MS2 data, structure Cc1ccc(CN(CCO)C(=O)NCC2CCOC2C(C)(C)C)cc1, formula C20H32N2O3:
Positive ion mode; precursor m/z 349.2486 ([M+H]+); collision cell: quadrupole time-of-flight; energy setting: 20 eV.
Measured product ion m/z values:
105.070:999 158.154:162 166.123:428 192.102:219 221.129:33 243.171:47 245.187:60 349.249:360
